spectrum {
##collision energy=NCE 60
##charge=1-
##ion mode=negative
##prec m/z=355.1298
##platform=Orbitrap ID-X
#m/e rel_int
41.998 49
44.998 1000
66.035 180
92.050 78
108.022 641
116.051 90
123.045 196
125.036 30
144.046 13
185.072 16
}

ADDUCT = [M+HCOO]-
FORMULA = C18H18N2O3
PRECURSOR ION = C19H19N2O5-
FRAGMENTS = 123.045 C7H7O2-; 108.022 C6H4O2-; 92.050 C6H6N-; 66.035 C4H4N-; 41.998 CNO-
SMILES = COc1ccccc1OCC#CCNC(=O)Nc1ccccc1
